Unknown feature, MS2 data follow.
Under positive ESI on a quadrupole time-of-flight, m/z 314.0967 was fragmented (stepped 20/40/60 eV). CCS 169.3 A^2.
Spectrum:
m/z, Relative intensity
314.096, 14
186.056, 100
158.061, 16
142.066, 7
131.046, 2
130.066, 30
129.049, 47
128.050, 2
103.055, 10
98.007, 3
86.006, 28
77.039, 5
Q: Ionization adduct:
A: [M+H]+
Q: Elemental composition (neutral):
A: C16H15N3O2S
Q: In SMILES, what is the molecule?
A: c1cc(C)c2ncc(C(=O)N(C)Cc3nccs3)c(O)c2c1
